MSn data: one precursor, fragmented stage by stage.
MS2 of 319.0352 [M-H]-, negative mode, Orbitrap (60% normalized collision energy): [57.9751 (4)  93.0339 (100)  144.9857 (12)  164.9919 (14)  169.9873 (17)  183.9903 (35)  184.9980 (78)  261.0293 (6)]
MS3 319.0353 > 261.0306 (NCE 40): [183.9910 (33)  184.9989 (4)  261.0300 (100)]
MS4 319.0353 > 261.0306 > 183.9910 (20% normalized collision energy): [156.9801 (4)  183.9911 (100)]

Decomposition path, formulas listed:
C15H9F2N2O2S- -(C2H2O2)-> C13H7F2N2S- -(C6H5)-> C7H2F2N2S-
formula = C15H10F2N2O2S
smiles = C(=O)(COc1ccccc1)Nc1nc2c(F)cc(F)cc2s1
